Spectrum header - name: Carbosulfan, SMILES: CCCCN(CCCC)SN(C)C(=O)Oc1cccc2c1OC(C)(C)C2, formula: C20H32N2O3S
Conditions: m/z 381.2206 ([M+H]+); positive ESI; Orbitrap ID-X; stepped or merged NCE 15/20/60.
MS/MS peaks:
intense (above 30% of base peak) at m/z 76.0213	118.0682	128.1432	160.1154.
moderate (5-30%) at m/z 57.0697	62.0057	123.0438	165.0911.
